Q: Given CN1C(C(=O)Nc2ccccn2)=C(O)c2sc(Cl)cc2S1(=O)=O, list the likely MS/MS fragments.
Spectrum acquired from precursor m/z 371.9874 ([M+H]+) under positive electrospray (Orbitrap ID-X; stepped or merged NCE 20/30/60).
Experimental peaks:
Peak m/z	I(rel)	ion
42.0339	0.031	C2H4N+
78.0339	0.058	C5H4N+
95.0602	1.000	C5H7N2+
96.0445	0.389
104.9563	0.031
121.0395	0.828	C6H5N2O+
144.9511	0.026
162.0658	0.066	C8H8N3O+
164.0816	0.259	C8H10N3O+
176.9235	0.029	C5H2ClOS2+
177.9545	0.031
187.9929	0.052	C7H7ClNOS+
192.9183	0.022	C5H2ClO2S2+
203.9339	0.021	C6H3ClNOS2+
233.9441	0.030	C7H5ClNO2S2+
371.9870	0.106	C13H11ClN3O4S2+
